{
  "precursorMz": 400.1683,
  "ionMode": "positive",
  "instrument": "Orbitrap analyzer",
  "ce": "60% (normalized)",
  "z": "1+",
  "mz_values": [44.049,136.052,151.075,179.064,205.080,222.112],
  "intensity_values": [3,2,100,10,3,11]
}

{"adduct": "[M+H]+", "formula": "C21H25N3O3S", "smiles": "COc1ccc(CC(=O)NCCn2nc(C)c(-c3ccsc3)c2C)cc1OC"}
